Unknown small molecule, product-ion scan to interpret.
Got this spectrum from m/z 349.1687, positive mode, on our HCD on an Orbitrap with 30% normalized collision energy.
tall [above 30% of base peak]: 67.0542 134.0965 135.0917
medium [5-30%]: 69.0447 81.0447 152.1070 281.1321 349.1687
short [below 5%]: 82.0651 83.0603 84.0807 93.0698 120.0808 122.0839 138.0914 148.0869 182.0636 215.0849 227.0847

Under [M+H]+, neutral M equals 349.1687 - 1.0073 = 348.1614 Da.
How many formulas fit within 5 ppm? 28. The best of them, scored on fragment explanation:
C15H26FN2O4P 0.0 ppm, 98%
C17H24N4O2S -1.6 ppm, 100%
C14H25FN4O3S -4.9 ppm, 100%
Fragment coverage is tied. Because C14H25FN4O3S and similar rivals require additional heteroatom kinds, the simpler C17H24N4O2S is chosen (-1.6 ppm; RDBE 8).
Observed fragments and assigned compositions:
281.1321 C14H21N2O2S+, loss of C3H4N2
148.0869 C8H10N3+, loss of C9H15NO2S
135.0917 C8H11N2+, loss of C9H14N2O2S
134.0965 C9H12N+, loss of C8H13N3O2S
81.0447 C4H5N2+, loss of C13H20N2O2S
69.0447 C3H5N2+, loss of C14H20N2O2S
67.0542 C5H7+, loss of C12H18N4O2S
Interpreted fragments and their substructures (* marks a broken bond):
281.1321 *CC1CC(NS(=O)(=O)c2ccc(C)c(N(C)C)c2)C1
148.0869 *NC1CC(Cn2cccn2)C1
135.0917 *C1CC(Cn2cccn2)C1
134.0965 *c1ccc(C)c(N(C)C)c1
Pretty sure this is Cc1ccc(S(=O)(=O)NC2CC(Cn3cccn3)C2)cc1N(C)C - formula checks out as C17H24N4O2S.
